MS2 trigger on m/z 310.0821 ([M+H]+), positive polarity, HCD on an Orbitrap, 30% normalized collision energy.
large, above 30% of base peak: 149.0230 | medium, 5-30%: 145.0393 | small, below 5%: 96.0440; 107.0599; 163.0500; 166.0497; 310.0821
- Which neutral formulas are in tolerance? C16H11N3O4 (-0.4 ppm), C11H12ClN7O2 (+2.3 ppm), C9H17ClN5O3P (-3.0 ppm), C11H20ClN3OS2 (+3.9 ppm); 27 CHNOPSFCl formulas within 5 ppm
- Give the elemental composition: C16H11N3O4
- What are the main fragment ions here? 149.0230 C8H5O3+; 145.0393 C8H5N2O+
- Functional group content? amide, benzene ring, pyridine
- Identified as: N-[3-(PYRIDIN-2-YL)-1,2-OXAZOL-5-YL]-2H-1,3-BENZODIOXOLE-5-CARBOXAMIDE
- Deduced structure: O=C(Nc1cc(-c2ccccn2)no1)c1ccc2c(c1)OCO2
